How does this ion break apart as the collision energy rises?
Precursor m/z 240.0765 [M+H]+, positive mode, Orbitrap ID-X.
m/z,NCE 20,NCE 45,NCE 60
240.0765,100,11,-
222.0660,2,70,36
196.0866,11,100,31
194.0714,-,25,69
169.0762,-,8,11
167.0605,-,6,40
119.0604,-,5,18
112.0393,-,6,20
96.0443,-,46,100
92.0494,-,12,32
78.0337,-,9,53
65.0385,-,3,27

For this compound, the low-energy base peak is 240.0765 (C13H10N3O2+) and the high-energy base peak is 96.0443 (C5H6NO+).
Which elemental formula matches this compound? C13H9N3O2. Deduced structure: OC(=O)c1cccnc1-n1cnc2ccccc21.
